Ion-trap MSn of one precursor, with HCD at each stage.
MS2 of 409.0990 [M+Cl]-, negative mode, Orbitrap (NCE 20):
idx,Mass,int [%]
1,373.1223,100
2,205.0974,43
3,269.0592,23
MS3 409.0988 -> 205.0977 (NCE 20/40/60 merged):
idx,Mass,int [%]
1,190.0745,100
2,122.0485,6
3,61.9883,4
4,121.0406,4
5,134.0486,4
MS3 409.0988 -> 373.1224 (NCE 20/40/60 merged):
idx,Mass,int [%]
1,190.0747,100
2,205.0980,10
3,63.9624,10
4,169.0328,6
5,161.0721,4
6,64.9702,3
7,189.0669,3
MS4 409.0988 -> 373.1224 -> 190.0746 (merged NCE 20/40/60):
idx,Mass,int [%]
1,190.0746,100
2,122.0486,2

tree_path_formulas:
C19H22ClN2O4S- -(C8H9ClO2S)-> C11H13N2O2-
C19H22ClN2O4S- -(ClH)-> C19H21N2O4S- -(C9H11O2S)-> C10H10N2O2-
- Assigned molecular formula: C19H22N2O4S
- Inferred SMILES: COc1ccc(NS(=O)(=O)CCc2ccccc2)cc1N1CCCC1=O
